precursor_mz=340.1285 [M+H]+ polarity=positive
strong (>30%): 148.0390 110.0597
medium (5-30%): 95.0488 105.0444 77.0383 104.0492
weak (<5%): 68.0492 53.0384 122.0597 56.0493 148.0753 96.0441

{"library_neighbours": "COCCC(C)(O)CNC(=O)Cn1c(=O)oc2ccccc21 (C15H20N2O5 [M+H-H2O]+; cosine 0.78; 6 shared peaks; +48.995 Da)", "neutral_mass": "339.1219", "formula": "C18H17N3O4", "diagnostic_ions": "77.0383 = phenyl", "smiles": "Cc1cc(OC2CN(C(=O)Cn3c(=O)oc4ccccc43)C2)ccn1", "instrument": "Orbitrap ID-X", "collision_energy": "60% (normalized)"}
